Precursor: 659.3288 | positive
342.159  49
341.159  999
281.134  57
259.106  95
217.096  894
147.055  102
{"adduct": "[2M+Na]+", "formula": "C16H22N4O3", "fragments": "341.159 C16H22N4NaO3+, 217.096 C12H13N2O2+, 147.055 C8H7N2O+", "smiles": "Cc1cc(CN2CCCC(O)(Cc3nc(C4CC4)no3)C2)on1", "instrument": "Bruker timsTOF Pro 2", "collision_energy": "60 eV", "ccs": "239.2"}
